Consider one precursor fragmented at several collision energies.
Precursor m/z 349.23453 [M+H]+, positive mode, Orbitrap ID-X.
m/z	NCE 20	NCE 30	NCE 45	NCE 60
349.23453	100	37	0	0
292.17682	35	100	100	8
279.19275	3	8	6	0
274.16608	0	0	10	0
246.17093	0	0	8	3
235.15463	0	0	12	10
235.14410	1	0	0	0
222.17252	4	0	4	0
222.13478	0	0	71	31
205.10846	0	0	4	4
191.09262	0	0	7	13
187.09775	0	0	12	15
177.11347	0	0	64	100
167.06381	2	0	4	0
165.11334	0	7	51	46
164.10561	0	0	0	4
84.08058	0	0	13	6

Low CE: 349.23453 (C17H29N6O2+) most intense. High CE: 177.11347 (C9H13N4+) most intense.
Question: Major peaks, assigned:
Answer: 292.17682 C14H22N5O2+; 274.16608 C14H20N5O+; 235.15463 C12H19N4O+; 222.13478 C10H16N5O+; 191.09262 C9H11N4O+; 187.09775 C10H11N4+; 177.11347 C9H13N4+; 165.11334 C8H13N4+
Question: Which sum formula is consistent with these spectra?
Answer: C17H28N6O2
Question: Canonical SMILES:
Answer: CCCC(=O)NCC(=O)Nc1c(C)nc(N2CCN(C)CC2)nc1C
